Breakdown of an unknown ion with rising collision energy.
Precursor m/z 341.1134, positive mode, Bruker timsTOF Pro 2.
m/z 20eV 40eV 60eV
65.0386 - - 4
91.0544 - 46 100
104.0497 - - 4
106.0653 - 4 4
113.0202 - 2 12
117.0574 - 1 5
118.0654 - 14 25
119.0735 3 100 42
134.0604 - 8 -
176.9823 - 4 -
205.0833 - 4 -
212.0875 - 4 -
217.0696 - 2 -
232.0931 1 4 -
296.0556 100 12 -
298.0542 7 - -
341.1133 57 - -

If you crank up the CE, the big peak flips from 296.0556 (C14H12F2NO2S+) to 91.0544 (C7H7+).
Adduct	[M+H]+
Formula	C16H18F2N2O2S
Smiles	c1cc(C)c(NS(=O)(=O)c2cccc(F)c2F)cc1CN(C)C
